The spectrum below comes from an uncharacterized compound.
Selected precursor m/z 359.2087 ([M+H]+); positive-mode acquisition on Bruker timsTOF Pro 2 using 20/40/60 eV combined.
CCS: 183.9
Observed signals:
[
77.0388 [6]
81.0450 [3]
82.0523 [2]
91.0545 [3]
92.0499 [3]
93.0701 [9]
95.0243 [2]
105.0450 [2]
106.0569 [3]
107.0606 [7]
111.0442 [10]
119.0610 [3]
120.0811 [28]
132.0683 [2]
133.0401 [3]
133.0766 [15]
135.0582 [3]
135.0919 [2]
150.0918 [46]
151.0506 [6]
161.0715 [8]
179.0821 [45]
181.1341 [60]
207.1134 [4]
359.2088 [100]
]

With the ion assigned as [M+H]+, the free molecule has mass 359.2087 - 1.0073 = 358.2014.
Formula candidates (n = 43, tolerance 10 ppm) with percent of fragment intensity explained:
C16H27FN4O4 -0.6 ppm, 93%
C17H31N2O4P -2.0 ppm, 93%
C19H26N4O3 +2.6 ppm, 97%
C13H27N8O2P +5.5 ppm, 97%
C12H23FN10O2 +6.9 ppm, 97%
Parsimony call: C19H26N4O3 (+2.6 ppm, RDBE 9) beats C13H27N8O2P, which covers the fragments equally but needs more heteroatom kinds.
Identify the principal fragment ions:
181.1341 C10H17N2O+, loss of C9H10N2O2
179.0821 C9H11N2O2+, loss of C10H16N2O
161.0715 C9H9N2O+, loss of C10H18N2O2
150.0918 C9H12NO+, loss of C10H15N3O2
133.0766 C8H9N2+, loss of C11H18N2O3
120.0811 C8H10N+, loss of C11H17N3O3
111.0442 C6H7O2+, loss of C13H20N4O
The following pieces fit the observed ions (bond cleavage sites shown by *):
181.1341 *N(C)Cc1ncc(C)c(OC)c1C
179.0821 *C(=O)C1CCCOC1c1ncc[nH]1
150.0918 *Cc1ncc(C)c(OC)c1C
120.0811 *Cc1ncc(C)c(*)c1C
Note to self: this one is COc1c(C)cnc(CN(C)C(=O)C2CCCOC2c2ncc[nH]2)c1C, C19H26N4O3.
